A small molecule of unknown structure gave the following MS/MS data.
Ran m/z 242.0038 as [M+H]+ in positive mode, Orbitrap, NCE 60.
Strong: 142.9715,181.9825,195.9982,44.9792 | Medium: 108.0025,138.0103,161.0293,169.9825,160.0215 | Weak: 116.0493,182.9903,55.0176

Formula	C10H8ClNO2S
Smiles	O=C(O)CCc1nc2cc(Cl)ccc2s1
